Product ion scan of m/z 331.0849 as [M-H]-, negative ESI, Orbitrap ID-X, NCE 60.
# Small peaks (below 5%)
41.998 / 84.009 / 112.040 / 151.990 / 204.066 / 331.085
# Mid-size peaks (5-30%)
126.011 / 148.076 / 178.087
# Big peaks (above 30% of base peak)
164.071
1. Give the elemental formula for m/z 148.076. C9H10NO-
2. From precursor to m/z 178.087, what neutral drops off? C7H4ClNO
3. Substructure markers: 41.998 = cyanate
4. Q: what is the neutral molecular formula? C17H17ClN2O3
5. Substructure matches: amide; imide; benzene ring; aryl chloride
6. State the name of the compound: N-(3-chlorophenyl)-2-(1,3-dioxooctahydro-2H-4,7-methanoisoindol-2-yl)acetamide
7. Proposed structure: O=C(CN1C(=O)C2C3CCC(C3)C2C1=O)Nc1cccc(Cl)c1
